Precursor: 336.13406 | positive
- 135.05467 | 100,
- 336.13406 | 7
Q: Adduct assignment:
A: [M+H]+
Q: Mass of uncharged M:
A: 335.1270
Q: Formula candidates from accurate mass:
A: C17H19F2N3S (0.0 ppm), C19H17N3O3 (-0.6 ppm), C10H23ClFN3O6 (+2.5 ppm); 27 CHNOPSFCl formulas within 5 ppm
Q: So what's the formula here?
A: C19H17N3O3
Q: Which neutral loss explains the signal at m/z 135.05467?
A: C12H11NO2
Q: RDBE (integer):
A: 13
Q: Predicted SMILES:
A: Cc1ccc(NC(=O)N2N=C(c3ccco3)CC2c2ccco2)cc1
Q: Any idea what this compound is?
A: 3,5-di(2-furyl)-N-(4-methylphenyl)-4,5-dihydro-1H-pyrazole-1-carboxamide
Q: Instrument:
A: Orbitrap ID-X
Q: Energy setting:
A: NCE 15%
